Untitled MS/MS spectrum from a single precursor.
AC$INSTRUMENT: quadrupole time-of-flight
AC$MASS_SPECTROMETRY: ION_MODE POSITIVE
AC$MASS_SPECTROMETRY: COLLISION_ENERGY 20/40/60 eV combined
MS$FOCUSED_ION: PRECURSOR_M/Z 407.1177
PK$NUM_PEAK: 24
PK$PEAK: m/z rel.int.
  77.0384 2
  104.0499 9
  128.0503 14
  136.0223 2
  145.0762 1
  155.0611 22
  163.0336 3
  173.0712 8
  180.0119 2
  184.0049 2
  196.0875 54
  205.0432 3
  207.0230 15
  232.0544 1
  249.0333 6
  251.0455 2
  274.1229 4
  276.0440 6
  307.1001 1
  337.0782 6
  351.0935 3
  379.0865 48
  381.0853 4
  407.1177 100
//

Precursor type [M+H]+; M(neutral) = 407.1177 - 1.0073 = 406.1104 Da.
Elemental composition C21H18N4O3S (+1.1 ppm, RDBE 15), picked from 202 formulas within 10 ppm.
Major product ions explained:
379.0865 C19H15N4O3S+, loss of ethylene (C2H4)
337.0782 C17H13N4O2S+, loss of C4H6O
205.0432 C10H9N2OS+, loss of C11H10N2O2
173.0712 C10H9N2O+, loss of C11H10N2O2S
155.0611 C10H7N2+, loss of C11H12N2O3S
These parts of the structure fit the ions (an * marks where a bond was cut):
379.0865 *OC(=O)c1sc2nc(C)nc(Oc3cnc(-c4ccccc4)nc3)c2c1C
173.0712 *Oc1cnc(-c2ccccc2)nc1
155.0611 *c1cnc(-c2ccccc2)nc1
So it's n1cc(Oc2nc(C)nc3sc(C(=O)OCC)c(C)c23)cnc1-c1ccccc1, which fits C21H18N4O3S.
